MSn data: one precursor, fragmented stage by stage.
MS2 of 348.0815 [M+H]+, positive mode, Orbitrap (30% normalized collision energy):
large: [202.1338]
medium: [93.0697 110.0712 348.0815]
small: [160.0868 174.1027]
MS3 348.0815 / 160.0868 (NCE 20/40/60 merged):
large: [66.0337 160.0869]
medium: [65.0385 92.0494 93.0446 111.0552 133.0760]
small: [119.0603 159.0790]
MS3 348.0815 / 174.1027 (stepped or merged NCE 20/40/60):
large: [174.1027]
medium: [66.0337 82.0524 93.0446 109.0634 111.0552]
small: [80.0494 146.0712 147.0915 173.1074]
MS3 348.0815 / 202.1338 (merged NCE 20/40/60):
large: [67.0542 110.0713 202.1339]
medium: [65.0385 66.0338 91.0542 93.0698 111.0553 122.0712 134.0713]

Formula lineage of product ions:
C15H19BrN5+, minus C6H9BrN2 gives C9H10N3+
C15H19BrN5+, minus C5H7BrN2 gives C10H12N3+
C15H19BrN5+, minus C3H3BrN2 gives C12H16N3+
Formula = C15H18BrN5
Smiles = Cc1cncc(N2C3CCC2CC(n2cc(Br)cn2)C3)n1
